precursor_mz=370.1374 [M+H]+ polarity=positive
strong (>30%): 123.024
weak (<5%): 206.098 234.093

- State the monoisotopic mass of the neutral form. 369.1289
- Write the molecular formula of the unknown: C20H17F2N3O2
- Inferred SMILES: O=C(c1ccc(F)cc1)N1CCCC(c2nc(-c3ccc(F)cc3)no2)C1
- Proposed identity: (R)-ADX-47273
- Instrument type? Orbitrap ID-X
- Which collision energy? NCE 30%
